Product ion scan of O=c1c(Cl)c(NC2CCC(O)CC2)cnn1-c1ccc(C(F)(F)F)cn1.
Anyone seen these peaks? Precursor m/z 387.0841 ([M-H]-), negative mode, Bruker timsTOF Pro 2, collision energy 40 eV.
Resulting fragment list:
- intense: 218.994,253.034,289.011,387.085
- moderate: 161.033,172.053,186.028,198.988,225.016,226.023,246.006,286.996
- faint: 72.972,73.981,210.028,360.074
CCS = 189.5
